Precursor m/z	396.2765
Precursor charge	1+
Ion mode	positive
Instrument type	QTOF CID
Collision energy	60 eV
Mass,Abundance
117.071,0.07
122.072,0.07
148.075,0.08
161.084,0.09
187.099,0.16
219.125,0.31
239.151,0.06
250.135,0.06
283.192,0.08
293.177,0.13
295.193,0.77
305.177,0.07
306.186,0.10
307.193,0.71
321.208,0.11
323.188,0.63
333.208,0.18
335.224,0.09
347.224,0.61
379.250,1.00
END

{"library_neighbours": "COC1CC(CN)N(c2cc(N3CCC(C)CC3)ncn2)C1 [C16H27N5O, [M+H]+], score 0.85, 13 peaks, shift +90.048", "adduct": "[M+H]+", "neutral_mass": "395.2685", "formula": "C23H33N5O", "precursor_ion": "C23H34N5O+", "fragments": "379.250 C23H31N4O+; 347.224 C22H27N4+; 333.208 C21H25N4+; 323.188 C19H23N4O+; 307.193 C19H23N4+; 295.193 C18H23N4+; 219.125 C11H15N4O+; 187.099 C10H11N4+", "groups": "methoxy; primary amine; benzene ring; piperidine; pyrrolidine; pyrimidine", "smiles": "n1cnc(N2CC(OC)CC2CN)cc1N1CCC(c2ccc(CC)cc2)CC1"}
